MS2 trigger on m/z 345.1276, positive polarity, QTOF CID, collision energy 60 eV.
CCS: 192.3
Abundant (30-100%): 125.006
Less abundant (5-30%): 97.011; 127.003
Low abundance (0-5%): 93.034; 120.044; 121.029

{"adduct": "[M+H]+", "formula": "C18H20N2O3S", "name": "4-methyl-N-{4-[(oxan-4-yl)carbamoyl]phenyl}thiophene-3-carboxamide", "smiles": "Cc1cscc1C(=O)Nc1ccc(C(=O)NC2CCOCC2)cc1"}
